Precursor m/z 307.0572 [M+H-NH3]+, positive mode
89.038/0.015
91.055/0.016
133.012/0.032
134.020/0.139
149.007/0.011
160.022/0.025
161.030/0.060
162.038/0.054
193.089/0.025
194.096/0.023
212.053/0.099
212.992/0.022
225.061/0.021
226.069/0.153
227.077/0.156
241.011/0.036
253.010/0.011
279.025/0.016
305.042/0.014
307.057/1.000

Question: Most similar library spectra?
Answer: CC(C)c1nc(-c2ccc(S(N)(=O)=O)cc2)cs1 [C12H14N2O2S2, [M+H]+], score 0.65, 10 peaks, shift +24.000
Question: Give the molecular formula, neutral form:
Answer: C14H17N3O2S2
Question: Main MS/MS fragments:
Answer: 227.077 C14H13NS+; 226.069 C14H12NS+; 212.053 C13H10NS+; 161.030 C9H7NS+; 134.020 C8H6S+
Question: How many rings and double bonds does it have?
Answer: 8
Question: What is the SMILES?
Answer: NC1(c2nc(-c3ccc(S(N)(=O)=O)cc3)cs2)CCCC1
Question: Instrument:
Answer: Bruker timsTOF Pro 2
Question: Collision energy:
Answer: 20/40/60 eV combined
Question: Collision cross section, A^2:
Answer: 180.7
